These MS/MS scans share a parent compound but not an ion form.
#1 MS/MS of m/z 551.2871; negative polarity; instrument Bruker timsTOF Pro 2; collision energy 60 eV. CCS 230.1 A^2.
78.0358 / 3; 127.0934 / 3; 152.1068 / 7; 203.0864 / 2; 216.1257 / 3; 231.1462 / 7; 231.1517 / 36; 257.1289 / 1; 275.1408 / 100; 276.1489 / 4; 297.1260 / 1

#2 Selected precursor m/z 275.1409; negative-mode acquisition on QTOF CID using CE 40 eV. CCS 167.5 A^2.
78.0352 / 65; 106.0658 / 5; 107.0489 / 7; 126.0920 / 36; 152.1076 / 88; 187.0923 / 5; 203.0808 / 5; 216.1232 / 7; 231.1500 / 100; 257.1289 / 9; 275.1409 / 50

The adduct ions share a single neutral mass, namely 276.1472 from 551.2871 as [2M-H]-; 276.1482 from 275.1409 as [M-H]-.
1. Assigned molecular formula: C15H20N2O3
2. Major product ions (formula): from the [M-H]- precursor, 257.1289 C15H17N2O2-; 231.1500 C14H19N2O-; 152.1076 C9H14NO-; 126.0920 C7H12NO-; 78.0352 C5H4N-
3. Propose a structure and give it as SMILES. CC(NC(=O)C1CCC(C(=O)O)CC1)c1cccnc1
